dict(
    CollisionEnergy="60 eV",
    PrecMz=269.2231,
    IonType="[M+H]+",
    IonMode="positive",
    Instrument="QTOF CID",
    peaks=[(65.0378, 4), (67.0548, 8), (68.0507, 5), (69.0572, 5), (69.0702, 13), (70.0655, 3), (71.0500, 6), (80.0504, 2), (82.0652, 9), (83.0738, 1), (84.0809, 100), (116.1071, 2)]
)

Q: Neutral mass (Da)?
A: 268.2151
Q: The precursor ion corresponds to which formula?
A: C15H29N2O2+
Q: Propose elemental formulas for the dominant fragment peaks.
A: 84.0809 C5H10N+; 82.0652 C5H8N+; 69.0702 C5H9+
Q: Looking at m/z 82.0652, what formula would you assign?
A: C5H8N+
Q: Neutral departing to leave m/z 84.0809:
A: C10H19NO2
Q: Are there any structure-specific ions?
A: 84.0809 = tetrahydropyridinium (piperidine type)
Q: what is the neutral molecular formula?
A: C15H28N2O2
Q: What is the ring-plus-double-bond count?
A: 3
Q: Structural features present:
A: methoxy; urea; piperidine; long alkyl chain
Q: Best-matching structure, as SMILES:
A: COC1CCN(C(=O)NC2CCCCCCC2)CC1
